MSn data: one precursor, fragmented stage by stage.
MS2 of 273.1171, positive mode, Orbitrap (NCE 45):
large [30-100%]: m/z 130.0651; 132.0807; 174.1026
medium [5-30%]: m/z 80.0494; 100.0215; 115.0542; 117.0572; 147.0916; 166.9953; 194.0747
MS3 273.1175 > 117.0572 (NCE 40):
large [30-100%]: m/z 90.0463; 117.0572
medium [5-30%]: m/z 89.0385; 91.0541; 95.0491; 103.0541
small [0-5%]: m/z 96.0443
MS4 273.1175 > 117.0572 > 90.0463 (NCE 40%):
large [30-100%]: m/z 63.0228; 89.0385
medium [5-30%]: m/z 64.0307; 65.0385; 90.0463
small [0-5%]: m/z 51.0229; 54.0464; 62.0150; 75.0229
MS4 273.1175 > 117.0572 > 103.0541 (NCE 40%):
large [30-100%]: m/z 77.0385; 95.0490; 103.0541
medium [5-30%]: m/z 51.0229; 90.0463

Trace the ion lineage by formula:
C14H17N4S+ -(C6H10N3S)-> C8H7N+ -(CHN)-> C7H6+
C14H17N4S+ -(C6H10N3S)-> C8H7N+ -(N)-> C8H7+
{"adduct": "[M+H]+", "formula": "C14H16N4S", "smiles": "c1cncc(C2CCCN2c2nc(C3CC3)ns2)c1"}
